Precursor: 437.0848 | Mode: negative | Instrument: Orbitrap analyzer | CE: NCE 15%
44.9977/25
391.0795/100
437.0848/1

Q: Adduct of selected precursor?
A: [M+HCOO]-
Q: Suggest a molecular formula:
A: C18H20N2O4S2
Q: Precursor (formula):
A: C19H21N2O6S2-
Q: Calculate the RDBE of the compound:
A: 10
Q: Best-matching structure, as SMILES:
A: CS(=O)(=O)c1csc(C(=O)N2CCC(NC(=O)c3ccccc3)CC2)c1
